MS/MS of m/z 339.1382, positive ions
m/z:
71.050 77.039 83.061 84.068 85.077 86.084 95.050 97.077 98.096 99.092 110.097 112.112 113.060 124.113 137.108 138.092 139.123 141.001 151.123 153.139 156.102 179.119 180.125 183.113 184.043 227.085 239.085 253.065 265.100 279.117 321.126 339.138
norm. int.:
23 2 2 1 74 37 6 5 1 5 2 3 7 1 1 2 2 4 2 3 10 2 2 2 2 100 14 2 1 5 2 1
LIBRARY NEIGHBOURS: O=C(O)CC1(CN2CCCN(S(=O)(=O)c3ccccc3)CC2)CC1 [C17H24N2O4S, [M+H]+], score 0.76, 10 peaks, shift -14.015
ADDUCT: [M+H]+
FORMULA: C16H22N2O4S
FRAGMENTS: 239.085 C11H15N2O2S+, 227.085 C10H15N2O2S+, 156.102 C8H14NO2+, 113.060 C6H9O2+, 95.050 C6H7O+, 86.084 C4H10N2+, 85.077 C4H9N2+, 71.050 C4H7O+
SMILES: O=C(O)CC1(CN2CCN(S(=O)(=O)c3ccccc3)CC2)CC1
INSTRUMENT: Bruker timsTOF Pro 2
COLLISION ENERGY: 40 eV
CCS: 178.4
